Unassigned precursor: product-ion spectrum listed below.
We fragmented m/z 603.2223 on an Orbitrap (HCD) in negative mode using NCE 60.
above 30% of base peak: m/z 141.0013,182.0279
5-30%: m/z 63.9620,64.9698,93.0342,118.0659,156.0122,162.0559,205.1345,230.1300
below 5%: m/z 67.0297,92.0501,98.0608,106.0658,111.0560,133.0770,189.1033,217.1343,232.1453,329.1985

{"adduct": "[M+HCOO]-", "neutral_mass": "558.2261", "formula": "C26H34N6O6S", "groups": "carboxylic acid, amide, sulfonamide, guanidine, benzene ring, pyrrolidine", "smiles": "c1(CC(NC(=O)C2CCCN2S(=O)(=O)c2ccccc2)C(=O)O)ccc(NC(=O)CCCCN=C(N)N)cc1"}
